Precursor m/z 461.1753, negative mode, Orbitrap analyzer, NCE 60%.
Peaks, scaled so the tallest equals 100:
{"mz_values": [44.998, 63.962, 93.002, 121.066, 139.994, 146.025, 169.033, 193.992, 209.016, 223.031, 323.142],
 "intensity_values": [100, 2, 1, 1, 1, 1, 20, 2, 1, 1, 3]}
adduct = [M+HCOO]-
neutral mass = 416.1770
fragments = 169.033 C8H9O2S-
formula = C22H28N2O4S
groups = sulfone; methoxy; urea; benzene ring
smiles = C1c2ccc(OC)cc2CCCN1C(=O)NC(C)c1ccc(S(=O)(=O)CC)cc1
